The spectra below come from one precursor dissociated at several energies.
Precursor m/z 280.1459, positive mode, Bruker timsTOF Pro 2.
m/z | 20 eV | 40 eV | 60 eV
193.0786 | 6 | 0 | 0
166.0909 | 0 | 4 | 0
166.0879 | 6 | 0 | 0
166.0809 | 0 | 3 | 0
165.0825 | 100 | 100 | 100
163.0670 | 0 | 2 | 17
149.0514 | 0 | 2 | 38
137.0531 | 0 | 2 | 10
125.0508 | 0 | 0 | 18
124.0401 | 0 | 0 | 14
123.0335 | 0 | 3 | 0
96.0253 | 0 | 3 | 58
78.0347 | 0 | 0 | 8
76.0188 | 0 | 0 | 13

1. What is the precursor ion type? [M+H]+
2. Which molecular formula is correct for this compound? C14H18FN3O2
3. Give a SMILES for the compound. O=C(C1CCCN1c1cccc(F)n1)N1CCOCC1
